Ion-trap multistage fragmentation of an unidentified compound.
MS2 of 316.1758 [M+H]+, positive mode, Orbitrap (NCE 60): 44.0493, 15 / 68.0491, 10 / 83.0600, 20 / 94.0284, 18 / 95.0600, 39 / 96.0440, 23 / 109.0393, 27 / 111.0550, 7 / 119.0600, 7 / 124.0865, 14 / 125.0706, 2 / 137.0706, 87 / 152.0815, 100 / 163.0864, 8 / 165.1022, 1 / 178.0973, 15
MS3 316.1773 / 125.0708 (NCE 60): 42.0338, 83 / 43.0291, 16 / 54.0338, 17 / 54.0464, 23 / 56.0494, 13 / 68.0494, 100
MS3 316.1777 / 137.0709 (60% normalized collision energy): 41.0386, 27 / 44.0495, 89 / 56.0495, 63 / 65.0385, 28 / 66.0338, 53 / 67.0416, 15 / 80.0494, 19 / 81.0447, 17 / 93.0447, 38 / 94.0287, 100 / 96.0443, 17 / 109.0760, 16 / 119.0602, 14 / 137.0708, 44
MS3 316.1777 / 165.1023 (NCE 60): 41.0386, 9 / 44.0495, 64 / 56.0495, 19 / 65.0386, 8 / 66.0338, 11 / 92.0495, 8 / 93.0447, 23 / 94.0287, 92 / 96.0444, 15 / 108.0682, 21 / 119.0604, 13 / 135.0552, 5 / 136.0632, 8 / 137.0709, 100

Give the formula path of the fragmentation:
C16H22N5O2+, minus C9H13N3O gives C7H9N2O+
C16H22N5O2+, minus C7H9N3O gives C9H13N2O+
{"formula": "C16H21N5O2", "smiles": "CCOc1cccc(N2CCN(c3nccc(OC)n3)CC2)n1"}
